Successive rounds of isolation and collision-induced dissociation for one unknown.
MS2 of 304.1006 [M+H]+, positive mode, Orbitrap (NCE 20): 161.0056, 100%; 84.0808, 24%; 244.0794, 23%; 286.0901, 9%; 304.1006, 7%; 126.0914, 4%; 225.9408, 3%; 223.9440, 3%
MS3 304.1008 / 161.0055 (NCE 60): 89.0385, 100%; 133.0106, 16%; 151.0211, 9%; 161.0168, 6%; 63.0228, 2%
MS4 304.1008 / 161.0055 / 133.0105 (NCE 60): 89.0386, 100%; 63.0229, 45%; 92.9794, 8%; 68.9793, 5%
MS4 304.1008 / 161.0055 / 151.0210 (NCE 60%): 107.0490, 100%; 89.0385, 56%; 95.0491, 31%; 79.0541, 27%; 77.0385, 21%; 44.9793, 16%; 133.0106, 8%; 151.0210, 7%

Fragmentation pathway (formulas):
C16H18NO3S+, minus C7H13NO2 gives C9H5OS+, minus CO gives C8H5S+
Formula: C16H17NO3S
Smiles: O=C(O)CC1CCCCN1C(=O)c1cccc2ccsc12
